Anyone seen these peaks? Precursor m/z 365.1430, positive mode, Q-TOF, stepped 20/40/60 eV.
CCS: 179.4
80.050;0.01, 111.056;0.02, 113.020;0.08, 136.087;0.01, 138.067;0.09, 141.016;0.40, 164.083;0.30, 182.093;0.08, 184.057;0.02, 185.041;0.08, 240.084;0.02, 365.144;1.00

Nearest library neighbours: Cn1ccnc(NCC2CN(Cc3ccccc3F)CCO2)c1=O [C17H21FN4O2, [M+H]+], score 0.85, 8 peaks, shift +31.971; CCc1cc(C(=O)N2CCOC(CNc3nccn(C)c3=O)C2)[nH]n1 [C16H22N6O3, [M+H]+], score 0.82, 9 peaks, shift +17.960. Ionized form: [M+H]+. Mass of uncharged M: 364.1347. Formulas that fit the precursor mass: C12H22ClFN8S (-1.0 ppm), C17H18F2N4O3 (+2.8 ppm), C9H22F2N6O5S (+4.6 ppm), C13H25N4O4PS (+6.3 ppm), C14H22F2N4O3S (-6.4 ppm); 97 CHNOPSFCl formulas within 10 ppm. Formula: C17H18F2N4O3. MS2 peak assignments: 185.041 C9H7F2O2+, 141.016 C7H3F2O+, 113.020 C6H3F2+. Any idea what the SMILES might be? Cn1ccnc(NCC2CN(C(=O)c3cccc(F)c3F)CCO2)c1=O. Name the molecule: 3-({[4-(2,3-difluorobenzoyl)morpholin-2-yl]methyl}amino)-1-methyl-1,2-dihydropyrazin-2-one.
